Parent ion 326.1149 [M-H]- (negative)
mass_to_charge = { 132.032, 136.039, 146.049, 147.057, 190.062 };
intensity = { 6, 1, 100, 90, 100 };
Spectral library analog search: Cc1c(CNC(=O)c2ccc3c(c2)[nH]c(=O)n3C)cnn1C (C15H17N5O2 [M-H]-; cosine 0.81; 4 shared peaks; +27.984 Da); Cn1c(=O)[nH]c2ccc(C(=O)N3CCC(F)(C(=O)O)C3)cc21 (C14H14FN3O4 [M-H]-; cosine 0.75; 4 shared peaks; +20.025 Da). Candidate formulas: C17H17N3O4 (+0.8 ppm), C15H19F2N3OS (+1.5 ppm), C20H16F3N (-4.0 ppm), C11H26N3O2PS2 (+5.4 ppm), C10H14FN9O3 (+5.5 ppm); 51 CHNOPSFCl formulas within 10 ppm. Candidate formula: C17H17N3O4. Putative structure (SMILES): COc1ccc(CNC(=O)c2ccc3c(c2)[nH]c(=O)n3C)cc1O. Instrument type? Bruker timsTOF Pro 2. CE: 40 eV. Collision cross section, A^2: 187.9.
